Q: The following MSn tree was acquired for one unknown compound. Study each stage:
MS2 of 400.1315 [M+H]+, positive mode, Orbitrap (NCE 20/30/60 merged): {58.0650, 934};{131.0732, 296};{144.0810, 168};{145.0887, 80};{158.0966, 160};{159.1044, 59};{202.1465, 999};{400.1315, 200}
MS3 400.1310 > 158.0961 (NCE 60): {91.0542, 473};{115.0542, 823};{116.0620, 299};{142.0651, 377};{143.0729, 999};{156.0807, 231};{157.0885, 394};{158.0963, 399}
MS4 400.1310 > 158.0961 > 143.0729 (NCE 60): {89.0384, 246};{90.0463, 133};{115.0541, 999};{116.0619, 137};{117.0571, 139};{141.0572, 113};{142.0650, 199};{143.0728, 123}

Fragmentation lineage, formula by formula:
C18H21F3N3O2S+ -(C7H9F3N2O2S)-> C11H12N+ -(CH3)-> C10H9N+
1. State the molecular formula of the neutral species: C18H20F3N3O2S
2. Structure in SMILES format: Cc1ccc2c(c1)C1CN(C)CCC1N2S(=O)(=O)c1c[nH]c(C(F)(F)F)c1
